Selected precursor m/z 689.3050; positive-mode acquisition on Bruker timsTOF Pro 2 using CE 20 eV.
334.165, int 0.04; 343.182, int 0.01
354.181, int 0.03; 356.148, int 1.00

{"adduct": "[2M+Na]+", "formula": "C18H23NO5", "fragments": "356.148 C18H23NNaO5+"}
